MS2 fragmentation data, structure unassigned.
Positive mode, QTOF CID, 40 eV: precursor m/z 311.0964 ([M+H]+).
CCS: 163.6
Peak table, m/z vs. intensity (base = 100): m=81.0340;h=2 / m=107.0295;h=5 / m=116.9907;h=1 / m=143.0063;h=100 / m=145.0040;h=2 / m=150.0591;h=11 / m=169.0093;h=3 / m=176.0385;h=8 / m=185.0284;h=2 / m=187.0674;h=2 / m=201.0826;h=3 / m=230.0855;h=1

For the [M+H]+ case the neutral comes to 311.0964 - 1.0073 = 310.0891 Da.
Accurate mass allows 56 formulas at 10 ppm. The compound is C15H16ClFN2O2 (+2.2 ppm, 8 rings plus double bonds).
Formulas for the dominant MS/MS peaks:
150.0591 C8H7FN2+, loss of C7H10ClO2
143.0063 C7H5ClF+, loss of C8H12N2O2
107.0295 C7H4F+, loss of C8H13ClN2O2
Bond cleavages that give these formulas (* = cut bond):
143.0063 *Cc1cccc(Cl)c1F
107.0295 *Cc1cccc(*)c1F
Compound: CCOC1CC(c2nc(Cc3cccc(Cl)c3F)no2)C1; Formula: C15H16ClFN2O2
Note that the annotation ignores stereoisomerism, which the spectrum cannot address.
